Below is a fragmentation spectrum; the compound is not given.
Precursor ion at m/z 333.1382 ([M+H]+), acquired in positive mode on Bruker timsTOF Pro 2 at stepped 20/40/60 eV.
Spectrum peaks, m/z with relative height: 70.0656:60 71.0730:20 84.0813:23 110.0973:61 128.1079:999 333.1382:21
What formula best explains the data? C16H20N4O2S
Propose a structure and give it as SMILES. CC1CN(Cc2nnc(C(=O)Nc3ccccc3)s2)CC(C)O1
